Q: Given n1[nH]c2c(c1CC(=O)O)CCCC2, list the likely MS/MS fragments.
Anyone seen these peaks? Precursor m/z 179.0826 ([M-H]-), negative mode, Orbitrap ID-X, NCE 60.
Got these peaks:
ions = {107.0610: (100, "C6H7N2-"), 133.0766: (9, "C8H9N2-"), 135.0921: (55, "C8H11N2-")}
